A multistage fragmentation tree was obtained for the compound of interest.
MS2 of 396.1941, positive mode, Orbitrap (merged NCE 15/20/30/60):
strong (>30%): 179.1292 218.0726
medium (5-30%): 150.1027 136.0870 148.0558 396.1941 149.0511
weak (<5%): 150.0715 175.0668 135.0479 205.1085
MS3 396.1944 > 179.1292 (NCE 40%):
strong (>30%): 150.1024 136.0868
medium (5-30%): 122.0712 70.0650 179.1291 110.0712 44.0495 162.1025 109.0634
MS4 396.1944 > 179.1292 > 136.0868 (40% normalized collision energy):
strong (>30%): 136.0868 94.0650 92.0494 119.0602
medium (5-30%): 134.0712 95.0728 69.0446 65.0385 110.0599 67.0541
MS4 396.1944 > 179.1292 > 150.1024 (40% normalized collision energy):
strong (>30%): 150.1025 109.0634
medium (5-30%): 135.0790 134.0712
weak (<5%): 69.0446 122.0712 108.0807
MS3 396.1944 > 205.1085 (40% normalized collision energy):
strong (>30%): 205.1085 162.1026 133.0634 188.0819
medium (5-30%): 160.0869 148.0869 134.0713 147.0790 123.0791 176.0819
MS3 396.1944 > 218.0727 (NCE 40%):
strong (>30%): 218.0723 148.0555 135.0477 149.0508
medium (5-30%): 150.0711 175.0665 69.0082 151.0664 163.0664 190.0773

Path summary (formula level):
C20H23FN7O+ -(C11H8FN3O)-> C9H15N4+ -(C2H5N)-> C7H10N3+
C20H23FN7O+ -(C11H8FN3O)-> C9H15N4+ -(CH3N)-> C8H12N3+
C20H23FN7O+ -(C10H10FN3)-> C10H13N4O+
C20H23FN7O+ -(C9H14N4)-> C11H9FN3O+
1. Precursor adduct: [M+H]+
2. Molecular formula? C20H22FN7O
3. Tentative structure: Cc1cc(NC(=O)N2CCCC(c3ccnc(N)n3)C2)nn1-c1cccc(F)c1
